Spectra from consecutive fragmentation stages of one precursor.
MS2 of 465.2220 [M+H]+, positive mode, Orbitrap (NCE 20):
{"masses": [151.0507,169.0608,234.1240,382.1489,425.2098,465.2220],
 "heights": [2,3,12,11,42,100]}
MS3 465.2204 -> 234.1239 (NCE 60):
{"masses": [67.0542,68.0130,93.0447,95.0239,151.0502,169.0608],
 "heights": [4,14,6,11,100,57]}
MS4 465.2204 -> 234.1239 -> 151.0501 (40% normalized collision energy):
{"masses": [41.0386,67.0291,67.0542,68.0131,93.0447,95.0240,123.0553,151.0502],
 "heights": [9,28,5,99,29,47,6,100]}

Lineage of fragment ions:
C22H28F3N6O2+ -(C10H12F3N3)-> C12H16N3O2+ -(C5H9N)-> C7H7N2O2+
{"formula": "C22H27F3N6O2", "smiles": "O=C(c1cc2n(n1)CCCO2)N1CCC(N2CCN(c3ccc(C(F)(F)F)cn3)CC2)CC1"}
